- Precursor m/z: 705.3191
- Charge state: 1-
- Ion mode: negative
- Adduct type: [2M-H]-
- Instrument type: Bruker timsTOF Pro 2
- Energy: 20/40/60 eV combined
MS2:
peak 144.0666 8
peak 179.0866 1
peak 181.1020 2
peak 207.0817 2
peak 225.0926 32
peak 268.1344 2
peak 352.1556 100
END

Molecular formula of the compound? C21H23NO4. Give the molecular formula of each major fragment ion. 352.1556 C21H22NO4-, 144.0666 C6H10NO3-. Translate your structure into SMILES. O=C(O)CC1CN(C(=O)CC(c2ccccc2)c2ccccc2)CCO1.
